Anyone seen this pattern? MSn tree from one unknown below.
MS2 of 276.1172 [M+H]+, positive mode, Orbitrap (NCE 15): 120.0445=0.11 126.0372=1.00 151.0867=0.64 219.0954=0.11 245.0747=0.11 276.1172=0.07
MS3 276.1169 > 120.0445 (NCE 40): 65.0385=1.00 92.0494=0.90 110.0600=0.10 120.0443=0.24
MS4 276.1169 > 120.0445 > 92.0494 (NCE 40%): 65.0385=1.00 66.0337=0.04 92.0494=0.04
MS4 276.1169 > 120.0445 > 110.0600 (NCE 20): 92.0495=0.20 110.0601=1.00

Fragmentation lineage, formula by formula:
C14H18N3OS+ -(C7H12N2S)-> C7H6NO+ -(CO)-> C6H6N+
Q: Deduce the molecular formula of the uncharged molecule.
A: C14H17N3OS
Q: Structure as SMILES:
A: c1cc(NCc2nc(C)c(C)s2)ccc1C(=O)NC
